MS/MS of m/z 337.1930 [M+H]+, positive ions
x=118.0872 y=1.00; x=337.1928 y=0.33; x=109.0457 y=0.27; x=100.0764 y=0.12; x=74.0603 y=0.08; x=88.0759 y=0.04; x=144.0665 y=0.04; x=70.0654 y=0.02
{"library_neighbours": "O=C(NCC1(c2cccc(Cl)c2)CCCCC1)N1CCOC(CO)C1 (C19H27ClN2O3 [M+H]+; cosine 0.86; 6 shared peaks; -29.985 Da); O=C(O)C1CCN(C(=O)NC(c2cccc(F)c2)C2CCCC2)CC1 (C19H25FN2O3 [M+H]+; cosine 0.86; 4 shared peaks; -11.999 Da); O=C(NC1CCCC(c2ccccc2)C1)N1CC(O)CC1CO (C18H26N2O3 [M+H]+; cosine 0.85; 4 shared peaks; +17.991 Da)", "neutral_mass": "336.1849", "candidate_formulas": "C18H25FN2O3 (+2.4 ppm), C16H30FO4P (-2.5 ppm), C26H24 (-6.2 ppm), C13H25F5N2O2 (+6.3 ppm); 33 CHNOPSFCl formulas within 10 ppm", "formula": "C18H25FN2O3", "smiles": "O=C(NCC1(c2ccc(F)cc2)CCCC1)N1CCOC(CO)C1", "instrument": "Bruker timsTOF Pro 2", "collision_energy": "20/40/60 eV combined", "ccs": "173.3"}
